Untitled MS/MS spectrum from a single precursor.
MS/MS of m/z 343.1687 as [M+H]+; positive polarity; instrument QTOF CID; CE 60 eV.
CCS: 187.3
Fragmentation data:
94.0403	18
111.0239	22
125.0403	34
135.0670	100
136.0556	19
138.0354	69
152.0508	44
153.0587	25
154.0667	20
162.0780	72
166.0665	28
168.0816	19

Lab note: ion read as [M+H]+, so M = 343.1687 - 1.0073 = 342.1614 Da.
Tolerance 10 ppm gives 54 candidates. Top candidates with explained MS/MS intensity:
C14H20F2N6O2 -0.5 ppm, 100%
C15H24FN4O2P -2.0 ppm, 100%
C17H19FN6O +2.9 ppm, 100%
C16H23FN2O5 +6.8 ppm, 100%
Coverage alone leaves C17H19FN6O and C14H20F2N6O2 tied. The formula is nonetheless C17H19FN6O (+2.9 ppm, RDBE 11).
So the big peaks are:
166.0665 C9H9FNO+, loss of C8H11N5
162.0780 C7H8N5+, loss of C10H12FNO
152.0508 C8H7FNO+, loss of C9H13N5
138.0354 C7H5FNO+, loss of C10H15N5
135.0670 C6H7N4+, loss of C11H13FN2O
125.0403 C7H6FO+, loss of C10H14N6
111.0239 C6H4FO+, loss of C11H16N6
Cleavage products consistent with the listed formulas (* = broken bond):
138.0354 *N(*)c1ccc(F)c(OC)c1
135.0670 *c1ccc2nnc(C)n2n1
125.0403 *c1ccc(F)c(OC)c1
111.0239 *Oc1cc(*)ccc1F
Pretty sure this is n1c(N2CCN(c3ccc(F)c(OC)c3)CC2)ccc2nnc(C)n12 - formula checks out as C17H19FN6O.
